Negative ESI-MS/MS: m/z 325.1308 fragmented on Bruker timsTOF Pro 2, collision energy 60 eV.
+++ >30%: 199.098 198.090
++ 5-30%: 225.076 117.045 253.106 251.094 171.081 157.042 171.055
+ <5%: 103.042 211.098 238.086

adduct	[M-H]-
neutral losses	C3H6O2 (C3H6O2 (methyl acetate or propionic acid)) to 251.094
formula	C17H18N4O3
smiles	O=C(O)C1(C(=O)Nc2cccc(-c3nc(C4CC4)n[nH]3)c2)CCC1
name	1-{[3-(3-cyclopropyl-1H-1,2,4-triazol-5-yl)phenyl]carbamoyl}cyclobutane-1-carboxylic acid
